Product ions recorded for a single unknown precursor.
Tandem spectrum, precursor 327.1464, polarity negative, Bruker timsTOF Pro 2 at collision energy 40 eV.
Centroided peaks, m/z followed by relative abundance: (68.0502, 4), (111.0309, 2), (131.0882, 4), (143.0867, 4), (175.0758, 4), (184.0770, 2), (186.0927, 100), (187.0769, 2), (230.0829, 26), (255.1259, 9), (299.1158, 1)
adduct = [M-H]-
formula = C17H20N4O3
smiles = CCn1nncc1C(=O)NCC1CCCc2ccc(C(=O)O)cc21
name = 8-{[(1-ethyl-1H-1,2,3-triazol-5-yl)formamido]methyl}-5,6,7,8-tetrahydronaphthalene-2-carboxylic acid
